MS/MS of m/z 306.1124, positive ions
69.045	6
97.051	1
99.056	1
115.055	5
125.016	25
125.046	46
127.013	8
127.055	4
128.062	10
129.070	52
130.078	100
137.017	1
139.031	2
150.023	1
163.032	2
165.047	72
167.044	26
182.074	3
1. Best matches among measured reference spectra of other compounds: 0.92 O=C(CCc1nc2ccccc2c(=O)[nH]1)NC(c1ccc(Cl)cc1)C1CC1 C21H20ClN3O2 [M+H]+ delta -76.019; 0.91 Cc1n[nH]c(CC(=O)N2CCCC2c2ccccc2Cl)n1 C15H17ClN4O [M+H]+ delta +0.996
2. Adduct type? [M+H]+
3. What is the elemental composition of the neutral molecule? C14H16ClN5O
4. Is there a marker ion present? 125.016 = chlorobenzyl
5. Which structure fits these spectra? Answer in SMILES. O=C(CCc1nn[nH]n1)N1CCCC1c1ccc(Cl)cc1
6. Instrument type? Bruker timsTOF Pro 2
7. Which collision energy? 40 eV
8. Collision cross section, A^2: 171.0
